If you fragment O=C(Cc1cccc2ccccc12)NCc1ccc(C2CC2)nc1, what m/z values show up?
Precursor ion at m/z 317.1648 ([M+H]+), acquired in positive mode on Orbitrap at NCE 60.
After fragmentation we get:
117.057 [18] (C8H7N+)
131.073 [19] (C9H9N+)
132.081 [100] (C9H10N+)
133.088 [20] (C9H11N+)
141.070 [44] (C11H9+)
147.091 [7] (C9H11N2+)
149.107 [12] (C9H13N2+)
175.087 [11] (C10H11N2O+)
